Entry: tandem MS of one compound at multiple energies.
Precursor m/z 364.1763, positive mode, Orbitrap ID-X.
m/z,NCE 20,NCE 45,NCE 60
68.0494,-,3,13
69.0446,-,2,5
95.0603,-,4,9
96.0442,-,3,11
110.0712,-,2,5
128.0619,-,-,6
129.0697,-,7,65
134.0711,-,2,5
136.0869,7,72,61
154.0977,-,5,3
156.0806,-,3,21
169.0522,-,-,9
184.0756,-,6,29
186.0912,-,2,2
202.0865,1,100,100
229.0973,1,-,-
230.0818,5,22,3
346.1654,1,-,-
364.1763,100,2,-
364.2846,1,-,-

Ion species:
[M+H]+
What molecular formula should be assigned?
C20H21N5O2
Structure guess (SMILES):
Cc1cccc(Oc2ccc(C(=O)NC3CCc4nnc(C)n4C3)nc2)c1
